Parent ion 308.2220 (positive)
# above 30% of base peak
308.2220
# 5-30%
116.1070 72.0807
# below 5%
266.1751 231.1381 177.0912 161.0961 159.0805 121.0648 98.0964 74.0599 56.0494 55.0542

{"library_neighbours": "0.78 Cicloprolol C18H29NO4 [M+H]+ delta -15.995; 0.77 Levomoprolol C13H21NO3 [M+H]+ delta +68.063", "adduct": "[M+H]+", "formula": "C18H29NO3", "class": "Benzenoids > Phenols > Tyrosols and derivatives", "groups": "alcohol; secondary amine; benzene ring", "name": "Levobetaxolol", "smiles": "CC(C)NCC(O)COc1ccc(CCOCC2CC2)cc1", "instrument": "Orbitrap ID-X", "collision_energy": "NCE 20"}
